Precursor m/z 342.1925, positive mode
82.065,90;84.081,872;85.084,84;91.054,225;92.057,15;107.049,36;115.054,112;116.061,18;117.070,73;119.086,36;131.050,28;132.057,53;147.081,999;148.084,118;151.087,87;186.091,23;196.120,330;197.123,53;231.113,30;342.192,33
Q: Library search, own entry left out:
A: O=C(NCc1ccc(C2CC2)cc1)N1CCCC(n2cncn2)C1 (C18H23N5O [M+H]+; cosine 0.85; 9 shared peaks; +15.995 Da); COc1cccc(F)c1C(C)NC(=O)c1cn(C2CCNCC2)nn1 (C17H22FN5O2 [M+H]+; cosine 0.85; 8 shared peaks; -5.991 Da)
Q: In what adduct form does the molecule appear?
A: [M+H]+
Q: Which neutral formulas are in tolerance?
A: C18H23N5O2 (+0.1 ppm), C14H28FNO7 (+0.7 ppm), C11H28N5O5P (+7.1 ppm); 29 CHNOPSFCl formulas within 10 ppm
Q: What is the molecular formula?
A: C18H23N5O2
Q: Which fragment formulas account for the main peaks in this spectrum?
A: 196.120 C8H14N5O+; 147.081 C10H11O+; 84.081 C5H10N+
Q: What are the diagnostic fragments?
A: 91.054 = benzyl/tropylium, 84.081 = tetrahydropyridinium (piperidine type)
Q: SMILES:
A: COc1cccc2c1CCC2NC(=O)c1cn(C2CCNCC2)nn1
Q: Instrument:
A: Bruker timsTOF Pro 2
Q: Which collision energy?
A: stepped 20/40/60 eV
Q: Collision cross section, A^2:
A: 202.2
